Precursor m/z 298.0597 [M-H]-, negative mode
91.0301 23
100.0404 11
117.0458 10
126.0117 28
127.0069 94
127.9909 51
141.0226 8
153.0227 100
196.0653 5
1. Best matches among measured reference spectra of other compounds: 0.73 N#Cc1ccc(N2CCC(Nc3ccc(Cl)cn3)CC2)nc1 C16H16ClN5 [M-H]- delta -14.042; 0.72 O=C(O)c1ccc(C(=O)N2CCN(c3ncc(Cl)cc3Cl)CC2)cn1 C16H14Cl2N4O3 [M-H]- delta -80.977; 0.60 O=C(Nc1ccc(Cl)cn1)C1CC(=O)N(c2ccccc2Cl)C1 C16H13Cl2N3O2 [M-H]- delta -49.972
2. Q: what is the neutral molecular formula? C12H14ClN3O4
3. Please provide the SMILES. O=C(O)c1cnc(N2CCN(C(=O)CO)CC2)c(Cl)c1
4. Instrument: Orbitrap ID-X
5. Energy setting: NCE 60%
